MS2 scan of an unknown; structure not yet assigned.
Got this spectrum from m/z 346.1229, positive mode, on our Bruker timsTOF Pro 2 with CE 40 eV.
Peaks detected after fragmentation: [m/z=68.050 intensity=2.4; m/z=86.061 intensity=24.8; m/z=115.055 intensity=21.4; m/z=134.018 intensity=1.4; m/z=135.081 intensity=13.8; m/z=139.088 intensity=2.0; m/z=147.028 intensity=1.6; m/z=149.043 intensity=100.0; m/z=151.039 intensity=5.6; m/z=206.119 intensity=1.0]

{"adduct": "[M+H]+", "formula": "C17H19N3O3S", "smiles": "Cc1noc(C2CC(O)CN2C(=O)C2SCCc3ccccc32)n1"}
